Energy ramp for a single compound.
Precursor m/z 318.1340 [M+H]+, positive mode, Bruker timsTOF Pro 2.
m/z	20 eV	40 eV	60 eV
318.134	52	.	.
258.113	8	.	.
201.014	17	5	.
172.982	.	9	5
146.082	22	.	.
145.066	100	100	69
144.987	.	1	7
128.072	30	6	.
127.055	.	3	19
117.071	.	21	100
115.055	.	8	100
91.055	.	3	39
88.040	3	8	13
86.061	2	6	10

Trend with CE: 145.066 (C10H9O+) dominant early, 117.071 (C9H9+) dominant late.
Fragments	146.082 C6H12NO3+; 145.066 C10H9O+; 128.072 C6H10NO2+; 127.055 C10H7+; 117.071 C9H9+; 115.055 C9H7+; 91.055 C7H7+; 88.040 C3H6NO2+
Formula	C17H19NO5
Smiles	O=C(C(C)c1cc2ccccc2o1)N1CCOC(CC(=O)O)C1
Name	2-{4-[2-(1-benzofuran-2-yl)propanoyl]morpholin-2-yl}acetic acid
